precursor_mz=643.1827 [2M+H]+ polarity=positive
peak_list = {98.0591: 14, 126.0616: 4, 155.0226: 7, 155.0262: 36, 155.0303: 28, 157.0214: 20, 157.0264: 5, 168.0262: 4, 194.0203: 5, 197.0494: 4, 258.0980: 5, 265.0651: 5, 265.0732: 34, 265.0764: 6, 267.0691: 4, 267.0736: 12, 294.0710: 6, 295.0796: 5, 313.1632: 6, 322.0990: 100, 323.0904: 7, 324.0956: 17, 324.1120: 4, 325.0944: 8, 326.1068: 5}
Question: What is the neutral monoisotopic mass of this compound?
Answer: 321.0880
Question: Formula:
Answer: C15H16ClN3O3
Question: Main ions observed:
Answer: 155.0262 C8H8ClO+; 98.0591 C5H8NO+
Question: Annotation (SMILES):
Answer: COc1ccc(Cl)cc1Cc1noc(C2(C)CNC(=O)C2)n1
Question: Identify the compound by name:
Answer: 4-{3-[(5-chloro-2-methoxyphenyl)methyl]-1,2,4-oxadiazol-5-yl}-4-methylpyrrolidin-2-one
Question: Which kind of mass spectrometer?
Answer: Bruker timsTOF Pro 2
Question: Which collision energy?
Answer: 40 eV
Question: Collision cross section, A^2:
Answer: 229.3
